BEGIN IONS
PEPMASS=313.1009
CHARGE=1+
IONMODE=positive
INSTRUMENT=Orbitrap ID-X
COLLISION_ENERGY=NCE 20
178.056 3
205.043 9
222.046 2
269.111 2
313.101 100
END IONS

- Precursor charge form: [M+H]+
- Possible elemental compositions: C17H16N2O2S (+1.2 ppm), C9H17F5N2O2S (+1.7 ppm), C11H22Cl2N4S (-1.9 ppm), C14H20ClF3S (+3.2 ppm), C9H20N4O4S2 (+3.3 ppm); 28 CHNOPSFCl formulas within 5 ppm
- What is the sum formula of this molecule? C17H16N2O2S
- Structure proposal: O=C(OCc1ccccc1)c1sc2nc(C)cc(C)c2c1N
- Name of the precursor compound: benzyl 3-amino-4,6-dimethylthieno[2,3-b]pyridine-2-carboxylate
